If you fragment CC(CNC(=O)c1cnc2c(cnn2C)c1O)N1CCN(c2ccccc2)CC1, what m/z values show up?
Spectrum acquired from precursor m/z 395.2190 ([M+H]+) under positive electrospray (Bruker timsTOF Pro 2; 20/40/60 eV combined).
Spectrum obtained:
large: 176.0465 233.1043 395.2207
medium: 175.0625 203.1551 220.1817
small: 98.0973 120.0564 132.0815 148.0514 163.1239 215.0933
CCS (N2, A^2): 203.9
